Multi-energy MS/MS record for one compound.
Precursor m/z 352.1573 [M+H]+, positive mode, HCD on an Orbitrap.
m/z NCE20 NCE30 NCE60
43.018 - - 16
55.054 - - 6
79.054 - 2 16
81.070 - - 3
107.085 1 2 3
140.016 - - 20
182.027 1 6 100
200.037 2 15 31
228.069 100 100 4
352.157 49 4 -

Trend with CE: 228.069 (C10H14NO3S+) dominant early, 182.027 (C8H8NO2S+) dominant late.
Fragments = 228.069 C10H14NO3S+; 200.037 C8H10NO3S+; 182.027 C8H8NO2S+; 79.054 C6H7+; 43.018 C2H3O+
Formula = C18H25NO4S
Smiles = CCOC(=O)c1c(NC(=O)CCC2CCCC2)sc(C(C)=O)c1C
